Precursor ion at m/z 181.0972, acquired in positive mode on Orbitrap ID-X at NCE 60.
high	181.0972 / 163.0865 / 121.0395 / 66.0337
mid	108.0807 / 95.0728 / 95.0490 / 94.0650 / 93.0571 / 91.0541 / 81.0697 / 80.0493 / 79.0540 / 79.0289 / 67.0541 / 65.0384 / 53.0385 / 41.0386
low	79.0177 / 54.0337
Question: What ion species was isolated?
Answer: [M+H]+
Question: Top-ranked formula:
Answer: C9H12N2O2
Question: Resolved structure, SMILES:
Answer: CC1CCc2[nH]nc(C(=O)O)c2C1
